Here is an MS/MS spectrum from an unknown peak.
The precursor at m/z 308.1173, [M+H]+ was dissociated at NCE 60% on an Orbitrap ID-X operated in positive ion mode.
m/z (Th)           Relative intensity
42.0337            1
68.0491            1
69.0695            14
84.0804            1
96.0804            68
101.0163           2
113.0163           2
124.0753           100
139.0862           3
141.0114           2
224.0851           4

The [M+H]+ assignment implies a neutral mass of 308.1173 - 1.0073 = 307.1100 Da.
21 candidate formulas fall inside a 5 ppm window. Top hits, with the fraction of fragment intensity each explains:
C13H17N5O2S -0.9 ppm, 100%
C11H19FN3O4P +1.0 ppm, 100%
C10H15F2N5O4 +2.6 ppm, 99%
C10H18FN5O3S -4.6 ppm, 100%
No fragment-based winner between C13H17N5O2S and C11H19FN3O4P; C13H17N5O2S is assigned (-0.9 ppm, RDBE 8).
Subformula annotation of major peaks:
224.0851 C10H14N3OS+, loss of C3H4N2O
139.0862 C7H11N2O+, loss of C6H7N3OS
124.0753 C7H10NO+, loss of C6H8N4OS
96.0804 C6H10N+, loss of C7H8N4O2S
69.0695 C5H9+, loss of C8H9N5O2S
Fragment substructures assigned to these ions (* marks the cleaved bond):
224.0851 *C1CCCCN1CC(=O)Nc1nccs1
124.0753 *C(=O)CN1CCCCC1*
96.0804 *CN1CCCCC1*
Taken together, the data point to Cc1noc(C2CCCCN2CC(=O)Nc2nccs2)n1 (C13H17N5O2S).
